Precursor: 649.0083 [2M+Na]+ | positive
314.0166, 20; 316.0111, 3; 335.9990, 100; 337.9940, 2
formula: C13H7N5OS2
fragments: 335.9990 C13H7N5NaOS2+
instrument: Bruker timsTOF Pro 2
collision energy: 20 eV
ccs: 230.3
